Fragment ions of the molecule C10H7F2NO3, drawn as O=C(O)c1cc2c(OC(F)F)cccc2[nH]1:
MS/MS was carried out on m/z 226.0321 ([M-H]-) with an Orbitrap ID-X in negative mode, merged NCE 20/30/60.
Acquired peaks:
big peaks (> 30 %):
114.0343 [C8H4N-]	142.0292 [C9H4NO-]	182.0415 [C9H6F2NO-]
mid-size peaks (5–30 %):
162.0354 [C9H5FNO-]	226.0314 [C10H6F2NO3-]
small peaks (≤ 5 %):
131.0371 [C8H5NO-]	132.0449 [C8H6NO-]
